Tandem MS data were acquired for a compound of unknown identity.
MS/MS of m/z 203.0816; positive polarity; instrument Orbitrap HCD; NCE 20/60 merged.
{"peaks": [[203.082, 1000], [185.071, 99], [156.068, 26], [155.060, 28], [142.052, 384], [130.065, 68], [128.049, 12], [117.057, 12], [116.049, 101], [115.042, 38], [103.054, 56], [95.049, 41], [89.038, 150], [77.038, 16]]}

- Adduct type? [M+H]+
- Calculate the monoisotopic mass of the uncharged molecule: 202.0742
- What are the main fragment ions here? 185.071 C11H9N2O+, 142.052 C9H6N2+
- Annotated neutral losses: H2O (water) to 185.071
- Deduce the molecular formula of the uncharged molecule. C11H10N2O2
- Elucidated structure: Cc1cc(C(=O)O)nn1-c1ccccc1
